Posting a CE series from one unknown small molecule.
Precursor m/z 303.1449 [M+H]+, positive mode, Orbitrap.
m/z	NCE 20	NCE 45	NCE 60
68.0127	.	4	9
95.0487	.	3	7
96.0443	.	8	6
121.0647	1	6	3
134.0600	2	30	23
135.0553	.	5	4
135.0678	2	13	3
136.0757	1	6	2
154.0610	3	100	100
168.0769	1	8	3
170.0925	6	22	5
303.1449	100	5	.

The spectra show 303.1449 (C15H19N4O3+) as the strongest signal at low energy, with 154.0610 (C6H8N3O2+) taking its place at high energy.
Question: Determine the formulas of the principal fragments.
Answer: 170.0925 C7H12N3O2+, 154.0610 C6H8N3O2+, 135.0678 C8H9NO+, 134.0600 C8H8NO+
Question: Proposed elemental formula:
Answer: C15H18N4O3
Question: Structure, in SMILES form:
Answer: CCN(N=Cc1ccc(OC)cc1)c1cc(=O)n(C)c(=O)[nH]1
Question: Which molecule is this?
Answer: 4-methoxybenzaldehyde ethyl(1-methyl-2,6-dioxo-1,2,3,6-tetrahydropyrimidin-4-yl)hydrazone
